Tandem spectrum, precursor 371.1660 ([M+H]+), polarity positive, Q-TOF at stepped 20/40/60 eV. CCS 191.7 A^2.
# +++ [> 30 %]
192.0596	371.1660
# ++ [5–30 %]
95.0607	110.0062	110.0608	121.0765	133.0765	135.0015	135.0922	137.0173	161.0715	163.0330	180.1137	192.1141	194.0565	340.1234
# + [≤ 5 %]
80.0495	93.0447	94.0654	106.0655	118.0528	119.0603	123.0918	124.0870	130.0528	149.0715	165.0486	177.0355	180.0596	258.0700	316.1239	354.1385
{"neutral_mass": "370.1576", "candidate_formulas": "C18H22N6OS (+3.1 ppm), C17H23F5O3 (+5.4 ppm), C15H18N10O2 (-7.3 ppm), C12H27N4O7P (-8.1 ppm); 83 CHNOPSFCl formulas within 10 ppm", "formula": "C18H22N6OS", "smiles": "CCc1nc(NCC2CC(=O)N(C)C2c2cnn(C)c2)c2ccsc2n1"}
